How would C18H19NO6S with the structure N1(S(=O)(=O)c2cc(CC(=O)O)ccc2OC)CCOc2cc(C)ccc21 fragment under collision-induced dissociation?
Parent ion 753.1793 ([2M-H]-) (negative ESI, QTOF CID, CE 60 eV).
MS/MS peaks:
mz:212.0391 ab:30 | mz:184.0199 ab:746 | mz:168.9964 ab:1000 | mz:148.0767 ab:80 | mz:121.0299 ab:22 | mz:119.0502 ab:192 | mz:105.0347 ab:54
Ion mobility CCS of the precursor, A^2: 250.0
